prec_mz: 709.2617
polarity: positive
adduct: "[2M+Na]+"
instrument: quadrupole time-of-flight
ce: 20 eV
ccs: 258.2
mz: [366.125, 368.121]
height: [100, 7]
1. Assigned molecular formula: C18H21N3O2S
2. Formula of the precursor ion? C36H42N6NaO4S2+
